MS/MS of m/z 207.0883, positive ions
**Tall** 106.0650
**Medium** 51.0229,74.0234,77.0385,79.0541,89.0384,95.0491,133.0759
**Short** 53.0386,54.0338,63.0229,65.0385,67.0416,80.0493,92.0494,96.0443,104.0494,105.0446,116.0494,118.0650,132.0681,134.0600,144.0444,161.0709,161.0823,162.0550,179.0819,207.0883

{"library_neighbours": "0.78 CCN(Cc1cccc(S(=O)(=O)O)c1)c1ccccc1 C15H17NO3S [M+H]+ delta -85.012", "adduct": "[M+H]+", "candidate_formulas": "C6H11FN4O3 (-2.4 ppm), C9H10N4O2 (+3.1 ppm), C7H15N2O3P (-4.9 ppm)", "formula": "C9H10N4O2", "neutral_losses": "CH2O2 (formic acid (or H2O + CO)) to 161.0823", "diagnostic_ions": "77.0385 = phenyl", "smiles": "[N-]=[N+]=Nc1ccc(CC(N)C(=O)O)cc1", "name": "4-Azido-L-phenylalanine", "instrument": "Orbitrap ID-X, MSn scans merged into one pseudo-MS2", "collision_energy": "stepped or merged NCE 15/20/40/60"}
